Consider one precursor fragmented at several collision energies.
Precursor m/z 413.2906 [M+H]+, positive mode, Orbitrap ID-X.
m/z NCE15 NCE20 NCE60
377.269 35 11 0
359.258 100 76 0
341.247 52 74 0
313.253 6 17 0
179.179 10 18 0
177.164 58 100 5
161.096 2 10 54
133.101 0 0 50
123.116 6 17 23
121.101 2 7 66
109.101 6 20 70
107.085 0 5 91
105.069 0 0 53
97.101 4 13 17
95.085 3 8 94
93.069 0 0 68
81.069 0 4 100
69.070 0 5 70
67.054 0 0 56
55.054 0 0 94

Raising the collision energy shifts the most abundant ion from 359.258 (C23H35O3+) to 81.069 (C6H9+).
fragments	377.269 C23H37O4+; 359.258 C23H35O3+; 341.247 C23H33O2+; 313.253 C22H33O+; 179.179 C13H23+; 177.164 C13H21+; 161.096 C11H13O+; 133.101 C10H13+
formula	C23H40O6
name	(2Z)-2-[(E)-11-hydroxy-6-(hydroxymethyl)-2,4,8,10-tetramethyldodec-2-enylidene]-4-methylpentanedioic acid
smiles	CC(=CC(C)CC(CO)CC(C)CC(C)C(C)O)C=C(CC(C)C(=O)O)C(=O)O
